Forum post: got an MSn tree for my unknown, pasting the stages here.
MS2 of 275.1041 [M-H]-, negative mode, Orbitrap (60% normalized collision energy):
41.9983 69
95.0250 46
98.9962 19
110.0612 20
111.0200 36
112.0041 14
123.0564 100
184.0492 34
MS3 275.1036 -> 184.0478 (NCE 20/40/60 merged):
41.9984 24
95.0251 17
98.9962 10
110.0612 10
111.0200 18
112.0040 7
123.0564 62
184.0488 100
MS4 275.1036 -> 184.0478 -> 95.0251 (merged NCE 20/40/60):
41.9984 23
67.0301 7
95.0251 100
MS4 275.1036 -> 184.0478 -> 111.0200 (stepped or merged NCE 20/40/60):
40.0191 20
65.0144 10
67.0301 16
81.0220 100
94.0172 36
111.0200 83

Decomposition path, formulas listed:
C14H15N2O4- -(C7H7)-> C7H8N2O4- -(C3H5O3)-> C4H3N2O-
C14H15N2O4- -(C7H7)-> C7H8N2O4- -(C3H5O2)-> C4H3N2O2-
{"formula": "C14H16N2O4", "smiles": "O=C(O)C1CCC2CN1C(=O)N2OCc1ccccc1"}
